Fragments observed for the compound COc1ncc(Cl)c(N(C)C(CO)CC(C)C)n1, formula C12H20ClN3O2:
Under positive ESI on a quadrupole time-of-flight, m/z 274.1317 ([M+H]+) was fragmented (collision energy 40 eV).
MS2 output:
81.0450, 2 <C4H5N2+>
90.0109, 11
95.0608, 3
101.9984, 4 <C3H3ClN2+>
103.9903, 2
117.0218, 38 <C4H6ClN2+>
131.0374, 5
142.0169, 22 <C5H5ClN3+>
143.0009, 29 <C5H4ClN2O+>
174.0430, 100 <C6H9ClN3O+>
Collision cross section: 160.1
